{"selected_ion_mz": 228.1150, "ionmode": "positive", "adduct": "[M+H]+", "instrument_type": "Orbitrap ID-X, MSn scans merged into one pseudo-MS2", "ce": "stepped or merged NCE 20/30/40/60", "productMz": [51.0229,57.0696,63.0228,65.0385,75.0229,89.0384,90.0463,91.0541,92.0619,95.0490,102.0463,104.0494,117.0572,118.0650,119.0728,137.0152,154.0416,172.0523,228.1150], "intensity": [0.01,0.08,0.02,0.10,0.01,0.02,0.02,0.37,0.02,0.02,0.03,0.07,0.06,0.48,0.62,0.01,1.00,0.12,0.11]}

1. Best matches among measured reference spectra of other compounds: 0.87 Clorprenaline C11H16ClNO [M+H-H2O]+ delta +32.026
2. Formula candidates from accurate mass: C12H18ClNO (+0.1 ppm), C11H18NO2P (+0.9 ppm), C7H15F2N3O3 (-1.9 ppm), C10H14FN3O2 (+3.2 ppm), C8H19FNO3P (-4.1 ppm); 6 CHNOPSFCl formulas within 5 ppm
3. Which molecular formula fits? C12H18ClNO
4. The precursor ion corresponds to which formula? C12H19ClNO+
5. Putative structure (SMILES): CC(C)(C)NCC(O)c1ccccc1Cl
